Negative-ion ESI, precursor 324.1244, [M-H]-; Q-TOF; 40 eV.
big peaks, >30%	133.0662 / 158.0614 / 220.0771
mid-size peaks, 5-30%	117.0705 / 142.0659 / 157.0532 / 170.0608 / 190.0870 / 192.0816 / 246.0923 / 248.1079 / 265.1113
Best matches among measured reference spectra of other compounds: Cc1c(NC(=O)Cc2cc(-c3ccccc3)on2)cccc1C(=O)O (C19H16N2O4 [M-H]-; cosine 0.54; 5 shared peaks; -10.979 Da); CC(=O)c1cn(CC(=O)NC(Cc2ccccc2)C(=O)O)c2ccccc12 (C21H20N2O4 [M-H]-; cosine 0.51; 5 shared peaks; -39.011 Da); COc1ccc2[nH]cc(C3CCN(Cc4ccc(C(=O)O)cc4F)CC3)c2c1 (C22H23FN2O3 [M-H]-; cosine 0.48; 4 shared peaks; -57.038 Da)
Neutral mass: 325.1314
Formula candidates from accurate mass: C19H19NO4 (+0.8 ppm), C12H19N7O2S (-1.3 ppm), C9H20FN7O3S (-4.8 ppm), C14H28ClNOS2 (+4.9 ppm), C9H18ClF2N9 (-7.7 ppm); 46 CHNOPSFCl formulas within 10 ppm
Provide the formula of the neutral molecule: C19H19NO4
Assign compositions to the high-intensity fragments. 220.0771 C15H10NO-, 158.0614 C10H8NO-, 157.0532 C10H7NO-, 133.0662 C9H9O-, 117.0705 C9H9-
Notes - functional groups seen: carboxylic acid, amide, methoxy, benzene ring
Putative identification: 4-({[1-(2-methoxyphenyl)cyclopropyl]formamido}methyl)benzoic acid
Please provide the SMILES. c1(OC)ccccc1C1(C(=O)NCc2ccc(C(=O)O)cc2)CC1
